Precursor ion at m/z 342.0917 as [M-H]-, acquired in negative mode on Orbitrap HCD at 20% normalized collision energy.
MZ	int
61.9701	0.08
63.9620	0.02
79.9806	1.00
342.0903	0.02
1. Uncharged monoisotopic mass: 343.0991
2. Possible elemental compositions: C17H17N3O3S (-0.3 ppm), C15H19FNO5P (+1.4 ppm), C14H21ClF3NOS (+1.5 ppm), C13H21F3NO2PS (+2.1 ppm), C8H17F4N3O7 (-3.7 ppm); 39 CHNOPSFCl formulas within 5 ppm
3. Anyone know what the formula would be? C17H17N3O3S
4. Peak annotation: 79.9806 H2NO2S-, 61.9701 NOS-
5. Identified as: Enpp-1-IN-1
6. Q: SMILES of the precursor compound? COc1ccc2c(-c3ccc(CNS(N)(=O)=O)cc3)ccnc2c1
